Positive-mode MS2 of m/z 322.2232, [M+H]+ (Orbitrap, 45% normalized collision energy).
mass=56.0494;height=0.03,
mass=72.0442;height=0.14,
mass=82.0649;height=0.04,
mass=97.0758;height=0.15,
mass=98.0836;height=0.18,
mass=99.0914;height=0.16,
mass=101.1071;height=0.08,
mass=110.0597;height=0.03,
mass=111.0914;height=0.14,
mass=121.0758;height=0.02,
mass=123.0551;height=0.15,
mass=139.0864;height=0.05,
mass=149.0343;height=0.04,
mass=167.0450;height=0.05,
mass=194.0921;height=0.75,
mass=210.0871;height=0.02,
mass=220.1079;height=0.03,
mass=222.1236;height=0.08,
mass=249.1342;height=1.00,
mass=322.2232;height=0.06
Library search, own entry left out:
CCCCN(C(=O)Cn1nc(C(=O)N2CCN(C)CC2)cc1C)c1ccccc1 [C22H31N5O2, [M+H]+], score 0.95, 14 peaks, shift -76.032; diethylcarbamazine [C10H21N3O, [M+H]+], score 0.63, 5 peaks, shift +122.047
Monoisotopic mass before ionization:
321.2165
Formula:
C16H27N5O2
Best-matching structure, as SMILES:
Cc1cc(C(=O)N2CCN(C)CC2)nn1CC(=O)NCC(C)C
